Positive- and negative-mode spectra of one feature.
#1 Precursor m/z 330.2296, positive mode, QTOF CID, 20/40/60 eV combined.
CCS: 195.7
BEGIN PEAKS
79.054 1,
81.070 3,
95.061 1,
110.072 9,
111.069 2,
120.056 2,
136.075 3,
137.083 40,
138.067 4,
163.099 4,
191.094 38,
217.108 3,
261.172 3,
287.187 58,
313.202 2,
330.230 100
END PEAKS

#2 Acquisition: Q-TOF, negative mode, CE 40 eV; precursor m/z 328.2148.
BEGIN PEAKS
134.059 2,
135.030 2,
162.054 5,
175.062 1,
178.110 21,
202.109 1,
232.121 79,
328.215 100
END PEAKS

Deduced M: 329.2223 from 330.2296 as [M+H]+; 329.2221 from 328.2148 as [M-H]-.
{"formula": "C18H27N5O", "fragments": "from the [M-H]- precursor, 232.121 C11H14N5O-, 178.110 C8H12N5-, 162.054 C7H6N4O-", "smiles": "O=C(Nc1cnc(N2CCNCC2)nc1)C1CC2(CCCCC2)C1", "name": "N-[2-(piperazin-1-yl)pyrimidin-5-yl]spiro[3.5]nonane-2-carboxamide"}
